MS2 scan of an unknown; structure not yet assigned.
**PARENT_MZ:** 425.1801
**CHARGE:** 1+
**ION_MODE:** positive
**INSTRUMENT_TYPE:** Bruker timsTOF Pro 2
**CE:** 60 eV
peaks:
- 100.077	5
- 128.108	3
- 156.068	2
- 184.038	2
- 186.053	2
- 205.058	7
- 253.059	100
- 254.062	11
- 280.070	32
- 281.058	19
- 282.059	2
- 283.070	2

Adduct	[M+H]+
Neutral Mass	424.1722
Precursor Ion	C20H24F3N4O3+
Fragments	280.070 C13H9F3N3O+; 253.059 C12H8F3N2O+; 100.077 C5H10NO+
Diagnostic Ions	100.077 = methylene-morpholinium
Formula	C20H23F3N4O3
Rdbe	10
Groups	amide, tertiary amine, benzene ring, morpholine, trifluoromethyl
Smiles	Cc1cc(=O)c(C(=O)NCCCN2CCOCC2)nn1-c1ccccc1C(F)(F)F
Name	6-methyl-N-[3-(morpholin-4-yl)propyl]-4-oxo-1-[2-(trifluoromethyl)phenyl]-1,4-dihydropyridazine-3-carboxamide
